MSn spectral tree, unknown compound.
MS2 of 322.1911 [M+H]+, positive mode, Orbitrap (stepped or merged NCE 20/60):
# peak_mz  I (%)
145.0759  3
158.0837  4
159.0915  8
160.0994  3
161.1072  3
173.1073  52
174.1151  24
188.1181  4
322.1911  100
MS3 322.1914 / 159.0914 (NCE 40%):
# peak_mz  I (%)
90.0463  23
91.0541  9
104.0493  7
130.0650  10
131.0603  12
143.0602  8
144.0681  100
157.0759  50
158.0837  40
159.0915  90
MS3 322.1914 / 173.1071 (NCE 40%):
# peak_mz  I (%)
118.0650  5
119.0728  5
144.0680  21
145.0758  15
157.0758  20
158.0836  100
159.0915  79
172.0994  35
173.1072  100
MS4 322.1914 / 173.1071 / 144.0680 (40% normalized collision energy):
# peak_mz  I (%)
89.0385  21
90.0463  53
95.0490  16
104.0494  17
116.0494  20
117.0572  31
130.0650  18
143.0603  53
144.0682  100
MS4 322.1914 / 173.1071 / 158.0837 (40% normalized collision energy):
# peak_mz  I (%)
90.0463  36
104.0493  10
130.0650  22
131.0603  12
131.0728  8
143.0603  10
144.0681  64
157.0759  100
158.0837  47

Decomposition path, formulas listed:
C20H24N3O+, minus C10H13NO gives C10H11N2+
C20H24N3O+, minus C9H11NO gives C11H13N2+, minus C2H5 gives C9H8N2+
C20H24N3O+, minus C9H11NO gives C11H13N2+, minus CH3 gives C10H10N2+
formula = C20H23N3O
name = N-[(2-ETHYL-1-METHYL-1H-1,3-BENZODIAZOL-5-YL)METHYL]-2-(2-METHYLPHENYL)ACETAMIDE
smiles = CCc1nc2cc(CNC(=O)Cc3ccccc3C)ccc2n1C
